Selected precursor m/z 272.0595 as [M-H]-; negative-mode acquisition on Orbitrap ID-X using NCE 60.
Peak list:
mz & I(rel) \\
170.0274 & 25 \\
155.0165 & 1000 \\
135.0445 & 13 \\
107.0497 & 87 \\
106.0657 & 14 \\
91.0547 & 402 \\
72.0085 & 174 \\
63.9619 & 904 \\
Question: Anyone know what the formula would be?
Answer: C11H15NO5S
Question: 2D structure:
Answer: Cc1ccc(S(=O)(=O)NC(C(=O)O)C(C)O)cc1
